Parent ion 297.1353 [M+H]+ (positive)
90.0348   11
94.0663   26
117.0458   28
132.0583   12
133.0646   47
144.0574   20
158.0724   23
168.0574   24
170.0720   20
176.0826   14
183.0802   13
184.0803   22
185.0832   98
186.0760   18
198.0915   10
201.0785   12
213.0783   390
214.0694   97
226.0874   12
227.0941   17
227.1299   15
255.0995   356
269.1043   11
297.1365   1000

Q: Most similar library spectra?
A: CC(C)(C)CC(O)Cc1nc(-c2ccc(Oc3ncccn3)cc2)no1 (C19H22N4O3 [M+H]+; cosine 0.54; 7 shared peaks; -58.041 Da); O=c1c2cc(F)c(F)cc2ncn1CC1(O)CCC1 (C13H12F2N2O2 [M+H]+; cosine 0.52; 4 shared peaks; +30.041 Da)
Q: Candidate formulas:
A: C16H16N4O2 (+2.4 ppm), C12H21FO7 (+3.0 ppm), C11H16F4N4O (+6.8 ppm), C11H14F2N8 (-9.9 ppm); 29 CHNOPSFCl formulas within 10 ppm
Q: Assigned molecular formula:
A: C16H16N4O2
Q: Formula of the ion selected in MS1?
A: C16H17N4O2+
Q: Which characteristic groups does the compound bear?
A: amide, nitrile, benzene ring
Q: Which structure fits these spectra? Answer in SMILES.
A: CC(=O)Nc1ccc(-c2noc(C3(C#N)CCCC3)n2)cc1
Q: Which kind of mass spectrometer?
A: Bruker timsTOF Pro 2
Q: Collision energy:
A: 20/40/60 eV combined
Q: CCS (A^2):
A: 172.8
